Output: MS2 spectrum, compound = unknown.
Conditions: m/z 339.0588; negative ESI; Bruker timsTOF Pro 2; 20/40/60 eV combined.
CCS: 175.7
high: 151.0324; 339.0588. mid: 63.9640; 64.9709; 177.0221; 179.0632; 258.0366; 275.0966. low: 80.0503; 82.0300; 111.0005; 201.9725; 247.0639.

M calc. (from [M-H]-): 339.0588 + 1.0073 = 340.0661 Da
116 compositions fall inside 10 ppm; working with C15H17ClN2O3S (+3.6 ppm; RDBE 8).
The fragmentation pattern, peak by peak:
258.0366 C11H13ClNO2S-, loss of C4H3NO
179.0632 C11H12Cl-, loss of C4H4N2O3S
151.0324 C9H8Cl-, loss of C6H8N2O3S
111.0005 C6H4Cl-, loss of C9H12N2O3S
64.9709 HO2S-, loss of C15H15ClN2O
63.9640 O2S-, loss of C15H16ClN2O
Conclusion: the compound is O=S(=O)(Cc1ccon1)NC(c1ccc(Cl)cc1)C1CCC1, formula C15H17ClN2O3S.
